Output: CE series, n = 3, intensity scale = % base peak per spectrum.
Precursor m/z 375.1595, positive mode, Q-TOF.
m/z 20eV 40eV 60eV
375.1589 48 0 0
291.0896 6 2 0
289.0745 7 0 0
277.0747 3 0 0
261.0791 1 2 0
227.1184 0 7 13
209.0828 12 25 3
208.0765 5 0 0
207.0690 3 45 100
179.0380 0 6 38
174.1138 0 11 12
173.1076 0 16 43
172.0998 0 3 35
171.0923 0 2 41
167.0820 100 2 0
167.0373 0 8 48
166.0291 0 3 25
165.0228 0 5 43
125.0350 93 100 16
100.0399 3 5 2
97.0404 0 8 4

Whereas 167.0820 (C8H11N2O2+) is the most intense fragment under gentle conditions, 207.0690 (C11H12ClN2+) prevails under harsh ones.
ADDUCT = [M+H]+
FRAGMENTS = 227.1184 C14H15N2O+; 207.0690 C11H12ClN2+; 179.0380 C9H8ClN2+; 173.1076 C11H13N2+; 172.0998 C11H12N2+; 171.0923 C11H11N2+; 167.0820 C8H11N2O2+; 167.0373 C8H8ClN2+
FORMULA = C19H23ClN4O2
SMILES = CC(C)c1noc(CCC(=O)N2CCN(C3CC3)c3ccc(Cl)cc32)n1
